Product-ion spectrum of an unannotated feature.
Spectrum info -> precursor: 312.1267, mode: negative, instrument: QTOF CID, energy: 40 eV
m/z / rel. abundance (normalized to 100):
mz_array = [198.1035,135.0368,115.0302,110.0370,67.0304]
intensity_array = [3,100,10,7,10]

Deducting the [M-H]- adduct from the precursor gives 312.1267 + 1.0073 = 313.1340 Da.
Accurate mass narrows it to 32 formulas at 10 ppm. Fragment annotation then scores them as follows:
C16H16FN5O +0.3 ppm, 100%
C13H17F2N5O2 -3.4 ppm, 100%
C14H21FN3O2P -5.0 ppm, 100%
C11H19N7O2S +6.0 ppm, 100%
C16H16FN5O and C13H17F2N5O2 tie on the fragments. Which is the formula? C16H16FN5O (+0.3 ppm, RDBE 11).
Working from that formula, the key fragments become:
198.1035 C12H12N3-, loss of C4H3FN2O
135.0368 C7H4FN2-, loss of C9H11N3O
115.0302 C7H3N2-, loss of C9H12FN3O
110.0370 C4H4N3O-, loss of C12H11FN2
67.0304 C3H3N2-, loss of C13H12FN3O
We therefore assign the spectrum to C1(NC(=O)c2cc[nH]n2)CCCN(c2ccc(C#N)cc2F)C1, a compound of formula C16H16FN5O.
